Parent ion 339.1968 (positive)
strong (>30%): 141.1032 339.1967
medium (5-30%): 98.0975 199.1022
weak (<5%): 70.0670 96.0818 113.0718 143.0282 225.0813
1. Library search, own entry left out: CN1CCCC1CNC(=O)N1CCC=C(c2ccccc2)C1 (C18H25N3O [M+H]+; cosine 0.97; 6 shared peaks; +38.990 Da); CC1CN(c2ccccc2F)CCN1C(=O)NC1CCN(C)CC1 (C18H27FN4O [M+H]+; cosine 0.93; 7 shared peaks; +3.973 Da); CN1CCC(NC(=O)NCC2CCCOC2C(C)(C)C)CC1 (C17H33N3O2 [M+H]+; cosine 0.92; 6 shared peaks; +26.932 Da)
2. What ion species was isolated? [M+H]+
3. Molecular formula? C15H26N6OS
4. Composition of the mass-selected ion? C15H27N6OS+
5. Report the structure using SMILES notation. C(=O)(NC1CCN(C)CC1)N1CCN(c2nc(CC)ns2)CC1
6. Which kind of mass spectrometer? Bruker timsTOF Pro 2
7. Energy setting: stepped 20/40/60 eV
8. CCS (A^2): 178.0
